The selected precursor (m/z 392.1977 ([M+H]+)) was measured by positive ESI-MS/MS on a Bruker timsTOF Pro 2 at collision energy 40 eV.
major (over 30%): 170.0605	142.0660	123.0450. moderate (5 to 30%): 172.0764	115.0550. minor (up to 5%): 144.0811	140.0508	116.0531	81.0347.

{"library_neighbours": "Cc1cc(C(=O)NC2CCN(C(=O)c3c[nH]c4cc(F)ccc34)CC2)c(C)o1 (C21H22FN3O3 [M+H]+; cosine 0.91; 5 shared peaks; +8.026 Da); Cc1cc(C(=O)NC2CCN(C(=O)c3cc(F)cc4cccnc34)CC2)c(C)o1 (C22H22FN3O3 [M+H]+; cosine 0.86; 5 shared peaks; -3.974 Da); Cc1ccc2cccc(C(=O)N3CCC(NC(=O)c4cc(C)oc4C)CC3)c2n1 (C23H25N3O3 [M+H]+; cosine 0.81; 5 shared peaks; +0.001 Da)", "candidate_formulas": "C23H25N3O3 (+2.1 ppm), C15H26F5N3O3 (+2.5 ppm), C14H30N7O2PS (-3.9 ppm); 78 CHNOPSFCl formulas within 10 ppm", "formula": "C23H25N3O3", "precursor_ion": "C23H26N3O3+", "rdbe": "13", "smiles": "Cc1cc(C(=O)NC2CCN(C(=O)c3cc4ccccc4nc3C)CC2)c(C)o1"}
